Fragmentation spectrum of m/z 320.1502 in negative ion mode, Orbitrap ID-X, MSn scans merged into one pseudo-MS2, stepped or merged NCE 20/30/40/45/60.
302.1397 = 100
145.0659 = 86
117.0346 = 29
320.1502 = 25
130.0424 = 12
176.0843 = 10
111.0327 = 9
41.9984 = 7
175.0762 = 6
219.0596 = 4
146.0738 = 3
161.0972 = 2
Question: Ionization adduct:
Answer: [M-H]-
Question: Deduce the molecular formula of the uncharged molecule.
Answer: C17H23NO5
Question: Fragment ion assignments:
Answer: 302.1397 C17H20NO4-, 145.0659 C10H9O-, 117.0346 C8H5O-
Question: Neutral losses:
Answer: H2O (water) to 302.1397
Question: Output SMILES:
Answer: COc1ccc(C2(CNC(=O)CCC(=O)O)CCOCC2)cc1
